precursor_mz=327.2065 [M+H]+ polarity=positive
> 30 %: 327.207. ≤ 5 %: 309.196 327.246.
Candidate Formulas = C20H26N2O2 (-0.6 ppm), C11H28FN6O2P (-1.0 ppm), C17H27FN2O3 (-4.1 ppm); 13 CHNOPSFCl formulas within 5 ppm
Formula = C20H26N2O2
Precursor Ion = C20H27N2O2+
Rdbe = 9
Class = Cinchona alkaloids
Groups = alcohol; methoxy; tertiary amine; benzene ring; pyridine; piperidine
Name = hydroquinidine
Smiles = C1C2CCN(CC2CC)C1C(O)c1ccnc2ccc(OC)cc12
Main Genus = Cinchona
Instrument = Orbitrap ID-X
Collision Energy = NCE 20%
